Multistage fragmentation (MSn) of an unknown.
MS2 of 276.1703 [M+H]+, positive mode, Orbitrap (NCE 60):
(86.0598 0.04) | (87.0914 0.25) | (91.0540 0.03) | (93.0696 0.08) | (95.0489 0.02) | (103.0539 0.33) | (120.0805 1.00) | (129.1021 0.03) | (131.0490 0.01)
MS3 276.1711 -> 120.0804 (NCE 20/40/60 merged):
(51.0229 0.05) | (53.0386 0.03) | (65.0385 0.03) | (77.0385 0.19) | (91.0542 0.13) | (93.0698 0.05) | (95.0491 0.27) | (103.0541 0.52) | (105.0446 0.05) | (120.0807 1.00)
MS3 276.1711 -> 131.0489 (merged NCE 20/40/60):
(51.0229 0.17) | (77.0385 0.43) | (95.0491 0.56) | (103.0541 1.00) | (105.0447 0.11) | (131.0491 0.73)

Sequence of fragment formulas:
C15H22N3O2+ -(C7H12N2O2)-> C8H10N+
C15H22N3O2+ -(C6H15N3O)-> C9H7O+
Q: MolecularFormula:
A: C15H21N3O2
Q: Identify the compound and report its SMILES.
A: C1CN(C(C)=O)CCN1C(=O)C(N)Cc1ccccc1
